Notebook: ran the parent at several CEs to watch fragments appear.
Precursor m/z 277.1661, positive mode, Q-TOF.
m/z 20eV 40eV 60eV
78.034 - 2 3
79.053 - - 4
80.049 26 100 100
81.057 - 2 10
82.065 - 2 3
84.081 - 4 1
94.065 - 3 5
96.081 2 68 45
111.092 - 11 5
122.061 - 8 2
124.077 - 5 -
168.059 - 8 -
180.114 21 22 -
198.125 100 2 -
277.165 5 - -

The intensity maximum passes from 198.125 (C9H16N3O2+) at low energy to 80.049 (C5H6N+) at high energy.
1. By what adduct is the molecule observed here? [M+H]+
2. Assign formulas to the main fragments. 198.125 C9H16N3O2+, 180.114 C9H14N3O+, 111.092 C6H11N2+, 96.081 C6H10N+, 80.049 C5H6N+
3. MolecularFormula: C14H20N4O2
4. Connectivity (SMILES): Cc1noc(CC2(O)CCCN(Cc3cc[nH]c3)C2)n1
